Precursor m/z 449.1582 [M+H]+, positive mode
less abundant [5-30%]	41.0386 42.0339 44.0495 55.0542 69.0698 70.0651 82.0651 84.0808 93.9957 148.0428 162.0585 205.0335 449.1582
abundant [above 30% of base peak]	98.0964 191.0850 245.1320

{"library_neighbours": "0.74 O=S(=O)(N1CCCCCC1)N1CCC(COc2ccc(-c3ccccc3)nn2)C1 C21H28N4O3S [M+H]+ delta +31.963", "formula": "C17H23F3N6O3S", "rdbe": "8", "smiles": "O=S(=O)(N1CCCCCC1)N1CCC(COc2ccc3nnc(C(F)(F)F)n3n2)C1", "instrument": "Orbitrap ID-X, MSn scans merged into one pseudo-MS2", "collision_energy": "merged NCE 20/30/40/60"}
